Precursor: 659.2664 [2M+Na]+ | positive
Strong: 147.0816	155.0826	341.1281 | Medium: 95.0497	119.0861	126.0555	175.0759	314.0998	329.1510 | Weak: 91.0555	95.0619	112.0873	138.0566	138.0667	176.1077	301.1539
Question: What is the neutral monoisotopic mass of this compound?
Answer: 318.1380
Question: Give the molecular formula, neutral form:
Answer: C17H19FN2O3
Question: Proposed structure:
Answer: CCCc1nc(C(=O)N2CC(O)CC2c2cccc(F)c2)co1
Question: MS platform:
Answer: Bruker timsTOF Pro 2
Question: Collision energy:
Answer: 60 eV
Question: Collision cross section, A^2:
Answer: 252.5
